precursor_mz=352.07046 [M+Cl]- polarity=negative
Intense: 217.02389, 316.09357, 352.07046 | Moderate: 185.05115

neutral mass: 317.0998
candidate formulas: C15H15N3O5 (-0.4 ppm), C15H21ClFNOS (-1.8 ppm), C16H16FN3OS (+3.9 ppm); 24 CHNOPSFCl formulas within 5 ppm
formula: C16H16FN3OS
neutral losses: ClH (hydrogen chloride) to 316.09357
groups: amide, benzene ring, imidazole, thiazole, aryl fluoride
smiles: CC(C)(C)NC(=O)c1csc2nc(-c3ccc(F)cc3)cn12
instrument: Orbitrap ID-X
collision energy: NCE 15/20/60 merged
